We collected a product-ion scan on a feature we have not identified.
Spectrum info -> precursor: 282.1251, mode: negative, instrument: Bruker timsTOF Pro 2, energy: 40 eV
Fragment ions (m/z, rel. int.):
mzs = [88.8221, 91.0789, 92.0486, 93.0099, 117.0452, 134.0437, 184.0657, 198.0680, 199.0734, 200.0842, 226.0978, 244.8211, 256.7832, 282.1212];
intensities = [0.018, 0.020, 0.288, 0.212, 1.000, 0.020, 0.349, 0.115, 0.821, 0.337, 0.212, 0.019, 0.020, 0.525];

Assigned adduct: [M-H]-. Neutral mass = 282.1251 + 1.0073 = 283.1324 Da.
Of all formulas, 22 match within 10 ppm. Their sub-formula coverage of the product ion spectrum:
C16H17N3O2 +1.1 ppm, 87%
C9H14FN9O +6.5 ppm, 78%
C11H23FNO4P -8.8 ppm, 80%
The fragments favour C16H17N3O2 (+1.1 ppm; RDBE 10).
Which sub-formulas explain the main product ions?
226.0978 C13H12N3O-, loss of C3H4O
198.0680 C11H8N3O-, loss of C5H8O
93.0099 C4HN2O-, loss of C12H15NO
92.0486 C6H6N-, loss of C10H10N2O2
Which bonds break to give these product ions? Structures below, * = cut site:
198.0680 *Nc1ccc(-c2nc(C)cc(=O)[nH]2)cc1
93.0099 *c1cc(=O)[nH]c(*)n1
92.0486 *Nc1ccc(*)cc1
Taken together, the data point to c1(=O)cc(C)nc(-c2ccc(NC(=O)C3(C)CC3)cc2)[nH]1 (C16H17N3O2).
